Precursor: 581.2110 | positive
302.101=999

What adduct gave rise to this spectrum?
[2M+Na]+
Anyone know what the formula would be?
C14H17NO5
Which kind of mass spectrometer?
Bruker timsTOF Pro 2
Energy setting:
20 eV
CCS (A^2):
226.3
